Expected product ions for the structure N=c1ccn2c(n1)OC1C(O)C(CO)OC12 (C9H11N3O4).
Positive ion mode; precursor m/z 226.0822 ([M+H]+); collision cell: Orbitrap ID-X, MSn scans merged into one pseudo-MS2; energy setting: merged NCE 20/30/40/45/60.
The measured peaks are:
178.061 100 C8H8N3O2+
135.055 54 C7H7N2O+
112.050 46 C4H6N3O+
162.066 46 C8H8N3O+
150.066 43 C7H8N3O+
226.082 39 C9H12N3O4+
107.060 32
108.044 23
95.024 18 C4H3N2O+
80.049 17
161.034 15 C8H5N2O2+
149.058 12 C7H7N3O+
94.029 9
119.060 8
53.039 7 C4H5+
136.039 7
67.029 7
95.060 6
52.018 6
82.029 5
